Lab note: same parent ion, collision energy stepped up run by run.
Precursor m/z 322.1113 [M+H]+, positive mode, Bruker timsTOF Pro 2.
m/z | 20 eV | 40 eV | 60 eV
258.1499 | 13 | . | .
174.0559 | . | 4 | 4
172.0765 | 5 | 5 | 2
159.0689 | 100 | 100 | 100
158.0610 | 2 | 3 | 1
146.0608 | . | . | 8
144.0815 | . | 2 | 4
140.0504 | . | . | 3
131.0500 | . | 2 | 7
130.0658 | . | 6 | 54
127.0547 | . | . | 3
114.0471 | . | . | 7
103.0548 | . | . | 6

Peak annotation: 159.0689 C10H9NO+, 130.0658 C9H8N+. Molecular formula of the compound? C16H19NO4S. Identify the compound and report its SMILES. O=S(=O)(CC1CCCCO1)Nc1cccc2cccc(O)c12.
